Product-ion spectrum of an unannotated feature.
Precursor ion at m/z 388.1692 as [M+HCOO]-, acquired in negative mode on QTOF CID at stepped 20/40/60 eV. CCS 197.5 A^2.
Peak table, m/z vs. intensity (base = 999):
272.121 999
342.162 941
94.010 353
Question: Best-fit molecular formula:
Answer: C16H23F2N3O3
Question: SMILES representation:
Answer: O=C(N1CCC(c2ccnn2CCO)CC1)C(F)(F)C1(O)CCC1
